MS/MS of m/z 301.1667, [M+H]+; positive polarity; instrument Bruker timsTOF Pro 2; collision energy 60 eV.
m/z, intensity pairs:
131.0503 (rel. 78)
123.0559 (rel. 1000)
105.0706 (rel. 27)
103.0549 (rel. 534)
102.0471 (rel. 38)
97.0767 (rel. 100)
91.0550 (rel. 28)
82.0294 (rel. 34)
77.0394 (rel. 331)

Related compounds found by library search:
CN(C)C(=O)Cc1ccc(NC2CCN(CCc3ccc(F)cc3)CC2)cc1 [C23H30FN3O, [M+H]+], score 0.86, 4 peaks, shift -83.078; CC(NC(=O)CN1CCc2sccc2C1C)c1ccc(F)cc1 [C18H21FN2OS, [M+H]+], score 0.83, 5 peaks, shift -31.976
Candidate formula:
C16H20N4O2
Formula, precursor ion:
C16H21N4O2+
Can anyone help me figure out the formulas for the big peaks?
123.0559 C6H7N2O+, 103.0549 C8H7+, 77.0394 C6H5+
Diagnostic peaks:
91.0550 = benzyl/tropylium, 77.0394 = phenyl
Equivalents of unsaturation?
9
Which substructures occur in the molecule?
amide; benzene ring; pyrazole
Output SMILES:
CNC(=O)c1cccc(CCNC(=O)c2cn(C)nc2C)c1
